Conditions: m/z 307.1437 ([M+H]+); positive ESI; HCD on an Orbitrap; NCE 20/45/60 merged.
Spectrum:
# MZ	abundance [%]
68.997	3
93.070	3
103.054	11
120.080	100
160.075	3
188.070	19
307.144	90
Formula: C19H18N2O2
Smiles: c1ccc(C2COC(CC3=NC(c4ccccc4)CO3)=N2)cc1
